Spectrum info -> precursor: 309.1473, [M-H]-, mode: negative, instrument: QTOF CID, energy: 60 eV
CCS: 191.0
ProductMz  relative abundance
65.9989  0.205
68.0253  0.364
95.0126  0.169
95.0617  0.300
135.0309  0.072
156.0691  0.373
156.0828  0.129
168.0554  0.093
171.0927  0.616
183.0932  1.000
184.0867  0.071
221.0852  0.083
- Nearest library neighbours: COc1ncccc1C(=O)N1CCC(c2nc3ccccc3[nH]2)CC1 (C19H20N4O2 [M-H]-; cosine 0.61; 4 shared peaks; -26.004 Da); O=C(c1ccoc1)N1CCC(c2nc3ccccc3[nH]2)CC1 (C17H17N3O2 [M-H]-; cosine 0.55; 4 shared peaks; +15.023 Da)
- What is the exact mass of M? 310.1542
- Candidate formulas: C16H18N6O (+1.2 ppm), C15H23ClN4O (-4.7 ppm), C16H23FN2OS (+9.9 ppm); 31 CHNOPSFCl formulas within 10 ppm
- Candidate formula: C16H18N6O
- Formula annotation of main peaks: 183.0932 C12H11N2-; 171.0927 C11H11N2-; 156.0691 C10H8N2-; 95.0617 C5H7N2-; 68.0253 C2H2N3-
- Elucidated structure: Cc1cc(C)n(-c2ccc(C(C)NC(=O)c3c[nH]nn3)cc2)n1
